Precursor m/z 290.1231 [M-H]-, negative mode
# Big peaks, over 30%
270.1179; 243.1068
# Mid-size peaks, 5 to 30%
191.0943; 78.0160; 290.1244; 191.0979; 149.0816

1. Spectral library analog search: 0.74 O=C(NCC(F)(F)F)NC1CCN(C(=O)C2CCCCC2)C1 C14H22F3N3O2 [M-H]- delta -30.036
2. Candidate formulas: C11H16F3N5O (-1.1 ppm), C10H20F3NO5 (+3.5 ppm), C12H21NO7 (-4.9 ppm), C11H19F2N5S (-8.7 ppm), C13H17N5O3 (-9.5 ppm); 19 CHNOPSFCl formulas within 10 ppm
3. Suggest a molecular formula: C11H16F3N5O
4. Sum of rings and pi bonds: 5
5. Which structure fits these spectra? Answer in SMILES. Cn1c(CNC(=O)NCC(F)(F)F)nnc1C1CCC1
6. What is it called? 1-[(5-cyclobutyl-4-methyl-4H-1,2,4-triazol-3-yl)methyl]-3-(2,2,2-trifluoroethyl)urea
7. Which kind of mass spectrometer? Bruker timsTOF Pro 2
8. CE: 20 eV
9. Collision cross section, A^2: 167.1
